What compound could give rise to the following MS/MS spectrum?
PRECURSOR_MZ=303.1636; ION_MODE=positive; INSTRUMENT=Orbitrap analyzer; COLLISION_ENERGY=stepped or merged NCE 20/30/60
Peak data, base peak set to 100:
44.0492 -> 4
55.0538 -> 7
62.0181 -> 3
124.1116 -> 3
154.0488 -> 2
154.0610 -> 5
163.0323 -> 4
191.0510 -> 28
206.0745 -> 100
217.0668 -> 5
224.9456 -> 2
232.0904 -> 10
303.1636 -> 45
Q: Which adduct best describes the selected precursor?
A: [M+H]+
Q: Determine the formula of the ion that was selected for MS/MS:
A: C16H23N4S+
Q: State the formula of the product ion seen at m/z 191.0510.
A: C9H9N3S+
Q: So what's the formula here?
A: C16H22N4S
Q: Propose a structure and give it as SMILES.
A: CCc1cc2c(N3CCN(C4CCC4)CC3)ncnc2s1
